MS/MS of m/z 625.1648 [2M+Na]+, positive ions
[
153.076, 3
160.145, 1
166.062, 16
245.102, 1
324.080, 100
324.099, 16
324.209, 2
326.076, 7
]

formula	C14H17ClFNO3
smiles	Cc1cc(Cl)ccc1OCC(=O)N1CC(F)CC1CO
instrument	Bruker timsTOF Pro 2
collision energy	60 eV
ccs	227.1
